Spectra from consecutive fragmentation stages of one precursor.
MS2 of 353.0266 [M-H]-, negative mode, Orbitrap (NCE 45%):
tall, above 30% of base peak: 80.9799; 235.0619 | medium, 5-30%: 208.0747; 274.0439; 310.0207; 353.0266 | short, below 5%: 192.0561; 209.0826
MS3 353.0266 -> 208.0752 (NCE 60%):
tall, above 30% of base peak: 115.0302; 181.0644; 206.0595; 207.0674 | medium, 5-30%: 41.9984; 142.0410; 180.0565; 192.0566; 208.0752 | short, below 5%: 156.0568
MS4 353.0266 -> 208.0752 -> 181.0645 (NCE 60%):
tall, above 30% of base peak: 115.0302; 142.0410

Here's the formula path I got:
C17H10ClN4OS- -(C5H2ClOS)-> C12H8N4- -(CHN)-> C11H7N3-
FORMULA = C17H11ClN4OS
SMILES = O=C(Nc1ccc(-c2nc3ccncc3[nH]2)cc1)c1csc(Cl)c1
